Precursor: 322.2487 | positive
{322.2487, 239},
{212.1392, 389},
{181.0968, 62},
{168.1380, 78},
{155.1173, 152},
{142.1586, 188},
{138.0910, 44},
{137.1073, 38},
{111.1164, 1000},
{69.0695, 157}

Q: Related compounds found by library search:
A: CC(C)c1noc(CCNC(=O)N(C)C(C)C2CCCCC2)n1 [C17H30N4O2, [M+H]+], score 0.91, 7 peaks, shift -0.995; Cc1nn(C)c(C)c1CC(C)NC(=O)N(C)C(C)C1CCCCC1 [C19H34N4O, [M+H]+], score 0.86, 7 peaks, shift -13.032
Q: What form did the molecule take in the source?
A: [M+H]+
Q: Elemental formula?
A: C18H31N3O2
Q: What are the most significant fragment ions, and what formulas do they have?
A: 212.1392 C10H18N3O2+; 142.1586 C9H20N+; 111.1164 C8H15+
Q: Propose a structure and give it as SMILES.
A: Cc1noc(C)c1C(C)CNC(=O)N(C)C1CCC(C)(C)CC1
Q: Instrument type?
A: Orbitrap ID-X
Q: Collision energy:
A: NCE 20
